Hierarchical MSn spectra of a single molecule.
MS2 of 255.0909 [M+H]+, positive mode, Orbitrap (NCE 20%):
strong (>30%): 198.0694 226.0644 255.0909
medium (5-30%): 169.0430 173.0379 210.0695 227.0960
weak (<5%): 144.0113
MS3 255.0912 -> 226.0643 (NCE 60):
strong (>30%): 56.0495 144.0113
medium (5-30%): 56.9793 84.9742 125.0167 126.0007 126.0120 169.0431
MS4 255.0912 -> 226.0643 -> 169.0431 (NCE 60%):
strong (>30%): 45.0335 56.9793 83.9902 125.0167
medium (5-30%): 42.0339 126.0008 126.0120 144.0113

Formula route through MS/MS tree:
C10H15N4O2S+ -(CH3N)-> C9H12N3O2S+ -(C2H3NO)-> C7H9N2OS+
Q: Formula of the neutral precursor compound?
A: C10H14N4O2S
Q: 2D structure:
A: NCCc1nc(C(=O)N2CCNC(=O)C2)cs1
